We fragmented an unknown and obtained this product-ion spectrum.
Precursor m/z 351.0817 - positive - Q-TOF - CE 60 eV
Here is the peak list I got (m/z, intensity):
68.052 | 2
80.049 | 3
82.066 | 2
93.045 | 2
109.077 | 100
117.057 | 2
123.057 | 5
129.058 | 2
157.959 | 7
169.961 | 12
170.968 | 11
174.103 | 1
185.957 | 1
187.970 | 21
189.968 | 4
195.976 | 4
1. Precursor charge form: [M+H]+
2. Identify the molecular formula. C15H19BrN4O
3. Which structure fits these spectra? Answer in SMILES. Cc1c(CNC2CCOC2c2cncc(Br)c2)cnn1C
4. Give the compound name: (2R,3S)-2-(5-bromopyridin-3-yl)-N-[(1,5-dimethyl-1H-pyrazol-4-yl)methyl]oxolan-3-amine
